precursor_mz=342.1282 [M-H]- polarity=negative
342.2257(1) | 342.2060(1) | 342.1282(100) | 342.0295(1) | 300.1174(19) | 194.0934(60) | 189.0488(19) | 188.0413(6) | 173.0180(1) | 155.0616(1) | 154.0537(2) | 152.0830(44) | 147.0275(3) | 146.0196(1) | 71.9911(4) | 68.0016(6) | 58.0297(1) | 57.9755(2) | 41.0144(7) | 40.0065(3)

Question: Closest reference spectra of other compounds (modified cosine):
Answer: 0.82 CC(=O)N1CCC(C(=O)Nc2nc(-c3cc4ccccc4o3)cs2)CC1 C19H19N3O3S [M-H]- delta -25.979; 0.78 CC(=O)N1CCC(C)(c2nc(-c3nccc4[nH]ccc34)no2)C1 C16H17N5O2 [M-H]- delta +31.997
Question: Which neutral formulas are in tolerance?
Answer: C18H21N3O2S (+0.1 ppm), C10H23ClFN7OS (-0.8 ppm), C11H24ClFN5O2P (+4.3 ppm), C11H18FN9OS (+4.6 ppm); 29 CHNOPSFCl formulas within 5 ppm
Question: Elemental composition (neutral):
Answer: C18H21N3O2S
Question: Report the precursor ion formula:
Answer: C18H20N3O2S-
Question: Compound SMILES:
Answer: CC(=O)N1CCC(C(=O)Nc2nc(-c3ccccc3C)cs2)CC1
Question: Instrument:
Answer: Orbitrap ID-X, MSn scans merged into one pseudo-MS2
Question: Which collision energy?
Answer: NCE 20/40/45/60 merged
